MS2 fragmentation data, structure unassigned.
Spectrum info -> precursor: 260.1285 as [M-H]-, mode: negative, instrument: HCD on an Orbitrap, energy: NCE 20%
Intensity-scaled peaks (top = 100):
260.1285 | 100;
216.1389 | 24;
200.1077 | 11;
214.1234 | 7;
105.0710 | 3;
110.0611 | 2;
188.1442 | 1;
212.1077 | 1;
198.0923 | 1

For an [M-H]- ion, the uncharged species has mass 260.1285 + 1.0073 = 261.1358 Da.
Formula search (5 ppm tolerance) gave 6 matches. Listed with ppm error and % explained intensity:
C10H20ClN5O +0.5 ppm, 34%
C9H20N5O2P +1.2 ppm, 97%
C13H21F2NS -1.9 ppm, 9%
C15H19NO3 -2.7 ppm, 100%
C8H16FN7O2 +3.2 ppm, 34%
The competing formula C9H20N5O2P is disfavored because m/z 188.1442, explained by C15H19NO3 as C13H18N-, is not a subformula ion of it.
Chosen: C15H19NO3. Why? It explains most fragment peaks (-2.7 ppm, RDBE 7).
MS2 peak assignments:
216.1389 C14H18NO-, loss of carbon dioxide (CO2)
214.1234 C14H16NO-, loss of formic acid (or H2O + CO) (CH2O2)
200.1077 C13H14NO-, loss of C2H4O2
105.0710 C8H9-, loss of C7H9NO3
Proposed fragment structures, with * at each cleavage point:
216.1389 *C1CCCCN1C(=O)c1cccc(C)c1C
214.1234 *C1CCCCN1C(=O)c1cccc(C)c1C
105.0710 *c1cccc(C)c1C
Our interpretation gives 1-(2,3-DIMETHYLBENZOYL)PIPERIDINE-2-CARBOXYLIC ACID (C15H19NO3): Cc1cccc(C(=O)N2CCCCC2C(=O)O)c1C
